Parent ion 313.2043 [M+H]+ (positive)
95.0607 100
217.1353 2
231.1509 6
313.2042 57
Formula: C15H25FN4O2
Groups: amide, alcohol, tertiary amine, pyrrolidine, pyrazole
Smiles: CC(C)C(O)C(=O)NCC1CC(F)CN1Cc1cnn(C)c1
Instrument: Bruker timsTOF Pro 2
Collision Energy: 20 eV
Ccs: 172.1
